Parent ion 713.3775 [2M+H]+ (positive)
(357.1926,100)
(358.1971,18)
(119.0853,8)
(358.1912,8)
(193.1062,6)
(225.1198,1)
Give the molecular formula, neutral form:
C19H24N4O3
Structure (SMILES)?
COc1cc2c(cc1OC)CN(C1CCN(c3cnn(C)c3)C1=O)CC2
Instrument:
Bruker timsTOF Pro 2
Energy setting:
20/40/60 eV combined
Collision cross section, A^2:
264.8
